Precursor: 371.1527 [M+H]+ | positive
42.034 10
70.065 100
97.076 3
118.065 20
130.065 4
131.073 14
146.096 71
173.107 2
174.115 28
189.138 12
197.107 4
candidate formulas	C19H22N4O2S (-2.5 ppm), C10H24FN8O2PS (-2.8 ppm), C19H28ClO3P (-2.8 ppm), C19H27FO2S2 (+4.8 ppm); 45 CHNOPSFCl formulas within 5 ppm
formula	C19H22N4O2S
smiles	c1ccc2c(c1)S(=O)(=O)N=C(CN1CCN(c3ccccc3C)CC1)N2
name	3-{[4-(2-methylphenyl)piperazin-1-yl]methyl}-2H-1lambda6,2,4-benzothiadiazine-1,1-dione
instrument	Orbitrap ID-X
collision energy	60% (normalized)
